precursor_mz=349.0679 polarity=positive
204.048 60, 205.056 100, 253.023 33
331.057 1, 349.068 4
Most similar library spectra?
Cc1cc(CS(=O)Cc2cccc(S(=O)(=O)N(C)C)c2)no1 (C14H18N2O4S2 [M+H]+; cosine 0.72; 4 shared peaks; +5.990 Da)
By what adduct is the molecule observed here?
[M+H]+
Assigned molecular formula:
C16H16N2O3S2
MS2 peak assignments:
253.023 C11H11NO2S2+; 205.056 C11H11NOS+; 204.048 C11H10NOS+
Structure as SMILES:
c1(-c2ccc(OC)cc2)nc(CS(=O)Cc2cc(C)no2)cs1
Can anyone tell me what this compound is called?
5-({[2-(4-methoxyphenyl)-1,3-thiazol-4-yl]methanesulfinyl}methyl)-3-methyl-1,2-oxazole
MS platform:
Bruker timsTOF Pro 2
Collision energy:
20 eV
Collision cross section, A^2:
173.5
